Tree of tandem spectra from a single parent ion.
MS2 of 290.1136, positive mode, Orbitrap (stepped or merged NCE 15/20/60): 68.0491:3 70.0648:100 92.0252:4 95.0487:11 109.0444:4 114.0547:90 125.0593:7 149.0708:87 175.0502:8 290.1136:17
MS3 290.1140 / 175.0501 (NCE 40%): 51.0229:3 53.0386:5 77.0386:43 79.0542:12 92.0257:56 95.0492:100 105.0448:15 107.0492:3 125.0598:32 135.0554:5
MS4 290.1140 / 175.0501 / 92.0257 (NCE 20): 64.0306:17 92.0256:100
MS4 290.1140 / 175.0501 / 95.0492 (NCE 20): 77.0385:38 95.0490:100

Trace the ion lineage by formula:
C14H16N3O4+, minus C5H9NO2 gives C9H7N2O2+, minus C3H3N2O gives C6H4O+
C14H16N3O4+, minus C5H9NO2 gives C9H7N2O2+, minus C3N2O gives C6H7O+
{"adduct": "[M+H]+", "formula": "C14H15N3O4", "smiles": "n1c(-c2cccc(OC)c2)noc1N1CCCC1C(=O)O"}
